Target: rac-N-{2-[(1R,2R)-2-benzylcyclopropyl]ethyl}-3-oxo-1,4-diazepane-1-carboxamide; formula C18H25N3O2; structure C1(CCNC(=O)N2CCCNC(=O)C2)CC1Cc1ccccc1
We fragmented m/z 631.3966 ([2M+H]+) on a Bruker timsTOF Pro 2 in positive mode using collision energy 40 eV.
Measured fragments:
m/z: 81.071; intensity: 40; label: C6H9+
m/z: 87.092; intensity: 180; label: C4H11N2+
m/z: 113.072; intensity: 71; label: C5H9N2O+
m/z: 115.087; intensity: 1000; label: C5H11N2O+
m/z: 117.071; intensity: 51; label: C9H9+
m/z: 125.070; intensity: 28; label: C6H9N2O+
m/z: 141.067; intensity: 44; label: C6H9N2O2+
m/z: 158.094; intensity: 240; label: C6H12N3O2+
m/z: 159.117; intensity: 41; label: C12H15+
m/z: 170.092; intensity: 357; label: C7H12N3O2+
m/z: 176.144; intensity: 86; label: C12H18N+
m/z: 202.123; intensity: 296; label: C13H16NO+
m/z: 271.182; intensity: 35; label: C17H23N2O+
m/z: 316.202; intensity: 746; label: C18H26N3O2+
